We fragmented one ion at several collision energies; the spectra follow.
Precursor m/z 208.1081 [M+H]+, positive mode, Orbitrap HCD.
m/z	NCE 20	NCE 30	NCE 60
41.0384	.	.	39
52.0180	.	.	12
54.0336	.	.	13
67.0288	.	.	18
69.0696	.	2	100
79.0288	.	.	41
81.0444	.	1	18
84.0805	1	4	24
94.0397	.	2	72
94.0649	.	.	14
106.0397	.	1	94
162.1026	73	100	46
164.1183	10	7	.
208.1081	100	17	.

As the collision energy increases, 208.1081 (C10H14N3O2+) gives way to 69.0696 (C5H9+) as the dominant ion.
{"fragments": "164.1183 C9H14N3+, 162.1026 C9H12N3+, 106.0397 C5H4N3+, 94.0397 C4H4N3+, 84.0805 C5H10N+, 81.0444 C4H5N2+, 79.0288 C4H3N2+, 69.0696 C5H9+", "formula": "C10H13N3O2", "smiles": "O=C(O)c1ccnc(N2CCCCC2)n1"}
